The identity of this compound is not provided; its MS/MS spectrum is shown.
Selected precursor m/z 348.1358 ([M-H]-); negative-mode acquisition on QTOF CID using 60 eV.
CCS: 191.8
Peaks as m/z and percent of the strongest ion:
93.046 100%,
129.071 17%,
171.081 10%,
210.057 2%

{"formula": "C20H19N3O3", "groups": "amide; benzene ring; pyridine; furan", "smiles": "Cc1oc(-c2ccccc2)c(C(=O)NCC(=O)Nc2cccnc2)c1C"}
